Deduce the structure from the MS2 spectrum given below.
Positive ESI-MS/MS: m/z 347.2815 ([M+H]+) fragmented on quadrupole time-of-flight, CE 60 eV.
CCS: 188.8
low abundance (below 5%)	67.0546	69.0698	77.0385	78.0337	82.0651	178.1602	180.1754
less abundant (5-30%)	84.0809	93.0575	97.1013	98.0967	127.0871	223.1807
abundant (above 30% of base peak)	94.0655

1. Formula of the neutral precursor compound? C20H34N4O
2. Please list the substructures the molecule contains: tertiary amine; urea; piperidine
3. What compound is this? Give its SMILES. C1CC(NC(=O)N(C)Cc2cccn2C)CCN1CC1CCCCC1
